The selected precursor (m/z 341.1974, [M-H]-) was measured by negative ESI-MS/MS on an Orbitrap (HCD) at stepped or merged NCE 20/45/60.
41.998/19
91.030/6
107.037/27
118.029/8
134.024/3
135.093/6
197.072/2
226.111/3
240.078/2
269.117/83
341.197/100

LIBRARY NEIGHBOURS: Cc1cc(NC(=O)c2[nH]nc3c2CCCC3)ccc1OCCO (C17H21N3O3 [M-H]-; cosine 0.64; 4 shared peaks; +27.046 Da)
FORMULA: C19H26N4O2
SMILES: CN(C)CCOc1ccc(NC(=O)c2n[nH]c3c2CCCCC3)cc1
